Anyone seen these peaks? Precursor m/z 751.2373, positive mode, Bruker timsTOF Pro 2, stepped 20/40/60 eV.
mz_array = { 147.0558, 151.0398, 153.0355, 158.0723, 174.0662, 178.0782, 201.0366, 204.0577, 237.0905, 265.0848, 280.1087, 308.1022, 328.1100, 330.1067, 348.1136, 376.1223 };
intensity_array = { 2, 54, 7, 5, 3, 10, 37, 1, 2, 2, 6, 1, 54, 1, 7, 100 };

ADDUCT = [2M+H]+
FORMULA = C17H15F2N5O3
SMILES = COc1ccc(C(=O)Nc2cc(-n3cnnn3)ccc2C)c(OC(F)F)c1
NAME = 2-(difluoromethoxy)-4-methoxy-N-[2-methyl-5-(1H-1,2,3,4-tetrazol-1-yl)phenyl]benzamide
